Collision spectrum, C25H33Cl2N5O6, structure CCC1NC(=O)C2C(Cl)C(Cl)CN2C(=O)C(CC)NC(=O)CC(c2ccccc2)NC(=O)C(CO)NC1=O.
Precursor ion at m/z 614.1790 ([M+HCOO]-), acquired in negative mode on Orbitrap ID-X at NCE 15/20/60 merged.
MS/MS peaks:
66.0347|46
73.0405|21
85.0406|14
102.0559|31
109.0405|57
123.0562|28
133.0770|26
141.0668|26
148.0276|49
149.0718|48
158.0933|46
166.0619|29
177.0666|84
184.0723|44
249.1234|13
251.1138|20
263.1138|14
281.1242|100
496.2182|95 C25H30N5O6-
532.1950|42 C25H31ClN5O6-
